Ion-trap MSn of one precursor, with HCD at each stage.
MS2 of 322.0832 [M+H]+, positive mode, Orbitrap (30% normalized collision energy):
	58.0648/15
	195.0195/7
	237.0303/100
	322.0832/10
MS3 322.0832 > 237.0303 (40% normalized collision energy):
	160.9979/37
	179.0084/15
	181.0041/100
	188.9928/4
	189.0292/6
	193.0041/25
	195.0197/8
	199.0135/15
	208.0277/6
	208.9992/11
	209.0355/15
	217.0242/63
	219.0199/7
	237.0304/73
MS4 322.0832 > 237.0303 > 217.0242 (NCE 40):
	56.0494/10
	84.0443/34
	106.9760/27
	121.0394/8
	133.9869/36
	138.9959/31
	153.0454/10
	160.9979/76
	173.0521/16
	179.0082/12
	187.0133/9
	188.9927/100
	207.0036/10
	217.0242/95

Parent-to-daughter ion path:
C12H15F3N3O2S+ -(C4H7NO)-> C8H8F3N2OS+ -(FH)-> C8H7F2N2OS+
FORMULA	C12H14F3N3O2S
SMILES	O=C(NC1CC1)C1CN(c2nc(C(F)(F)F)cs2)CCO1
